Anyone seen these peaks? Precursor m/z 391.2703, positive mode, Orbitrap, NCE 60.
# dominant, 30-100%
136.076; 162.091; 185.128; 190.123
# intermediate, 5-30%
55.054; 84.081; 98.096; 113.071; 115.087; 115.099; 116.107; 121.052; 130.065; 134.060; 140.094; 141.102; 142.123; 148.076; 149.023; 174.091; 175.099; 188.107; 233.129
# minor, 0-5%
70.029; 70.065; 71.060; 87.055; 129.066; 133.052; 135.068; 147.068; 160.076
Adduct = [M+H]+
Formula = C21H34N4O3
Smiles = COc1ccccc1N1CCC(NC(=O)NCCN2CCOC(C)(C)C2)CC1
